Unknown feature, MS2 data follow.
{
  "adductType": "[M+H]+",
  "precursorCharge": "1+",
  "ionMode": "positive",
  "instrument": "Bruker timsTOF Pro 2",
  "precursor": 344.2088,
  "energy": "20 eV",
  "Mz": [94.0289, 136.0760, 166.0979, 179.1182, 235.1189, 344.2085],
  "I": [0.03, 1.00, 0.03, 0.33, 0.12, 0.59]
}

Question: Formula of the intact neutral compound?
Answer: C18H25N5O2
Question: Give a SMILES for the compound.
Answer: CC(C)n1cccc1C(=O)N1CCOC(c2ccnc(N(C)C)n2)C1
Question: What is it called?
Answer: N,N-dimethyl-4-{4-[1-(propan-2-yl)-1H-pyrrole-2-carbonyl]morpholin-2-yl}pyrimidin-2-amine
